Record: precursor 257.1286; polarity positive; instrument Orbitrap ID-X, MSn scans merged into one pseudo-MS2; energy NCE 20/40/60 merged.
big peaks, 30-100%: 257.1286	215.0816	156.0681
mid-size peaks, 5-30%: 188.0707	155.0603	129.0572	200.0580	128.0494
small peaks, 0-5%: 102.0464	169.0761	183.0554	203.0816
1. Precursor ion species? [M+H]+
2. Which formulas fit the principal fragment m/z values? 215.0816 C12H11N2O2+, 188.0707 C11H10NO2+, 156.0681 C10H8N2+
3. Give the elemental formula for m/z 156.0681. C10H8N2+
4. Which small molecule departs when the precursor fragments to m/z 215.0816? C3H6
5. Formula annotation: C15H16N2O2
6. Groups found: ester, methoxy, benzene ring, pyridine, pyrrolidine
7. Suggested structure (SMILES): COC(=O)c1ccc2nccc(N3CCCC3)c2c1
